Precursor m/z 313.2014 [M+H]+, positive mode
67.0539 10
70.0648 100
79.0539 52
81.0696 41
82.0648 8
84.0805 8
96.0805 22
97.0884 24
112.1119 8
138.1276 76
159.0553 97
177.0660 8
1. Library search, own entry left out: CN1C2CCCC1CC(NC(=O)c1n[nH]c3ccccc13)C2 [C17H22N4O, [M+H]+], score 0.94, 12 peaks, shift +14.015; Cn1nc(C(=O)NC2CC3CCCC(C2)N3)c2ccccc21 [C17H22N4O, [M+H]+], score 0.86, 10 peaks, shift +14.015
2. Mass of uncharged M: 312.1950
3. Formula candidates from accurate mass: C13H24F4N4 (+1.3 ppm), C18H24N4O (-2.8 ppm), C12H29ClN4O3 (+4.2 ppm), C11H29N4O4P (+4.7 ppm); 12 CHNOPSFCl formulas within 5 ppm
4. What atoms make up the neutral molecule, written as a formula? C18H24N4O
5. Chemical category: Benzopyrazoles / Indazoles
6. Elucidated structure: CN1C2CCCC1CC(NC(=O)c1nn(C)c3ccccc13)C2
7. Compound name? granisetron
8. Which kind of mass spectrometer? Orbitrap ID-X
9. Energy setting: NCE 60%
